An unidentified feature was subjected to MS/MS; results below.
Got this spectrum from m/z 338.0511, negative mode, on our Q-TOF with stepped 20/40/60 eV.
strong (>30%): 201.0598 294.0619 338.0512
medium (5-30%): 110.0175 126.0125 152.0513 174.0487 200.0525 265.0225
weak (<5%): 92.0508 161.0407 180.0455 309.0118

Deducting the [M-H]- adduct from the precursor gives 338.0511 + 1.0073 = 339.0584 Da.
Of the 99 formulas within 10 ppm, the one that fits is C15H14FNO5S (+2.1 ppm, RDBE 9).
Product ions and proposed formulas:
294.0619 C14H13FNO3S-, loss of carbon dioxide (CO2)
265.0225 C12H8FNO3S-, loss of C3H5O2
110.0175 C6H3FO-, loss of C9H10NO4S
Fragment-to-structure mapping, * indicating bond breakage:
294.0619 *c1ccccc1NS(=O)(=O)c1ccc(F)c(OCC)c1
265.0225 *Oc1cc(S(=O)(=O)Nc2ccccc2*)ccc1F
110.0175 *Oc1cc(*)ccc1F
Matched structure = 2-(3-ethoxy-4-fluorobenzenesulfonamido)benzoic acid, C15H14FNO5S, CCOc1cc(S(=O)(=O)Nc2ccccc2C(=O)O)ccc1F
